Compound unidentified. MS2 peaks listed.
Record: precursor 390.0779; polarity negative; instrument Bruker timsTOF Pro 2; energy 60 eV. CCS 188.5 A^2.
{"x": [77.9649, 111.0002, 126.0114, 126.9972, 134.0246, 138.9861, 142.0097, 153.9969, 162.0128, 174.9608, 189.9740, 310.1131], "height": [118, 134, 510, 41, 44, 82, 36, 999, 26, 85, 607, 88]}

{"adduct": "[M-H]-", "formula": "C16H22ClNO6S", "smiles": "O=C(O)c1ccc(S(=O)(=O)NCC(C)(C)C2(O)CCOCC2)cc1Cl"}
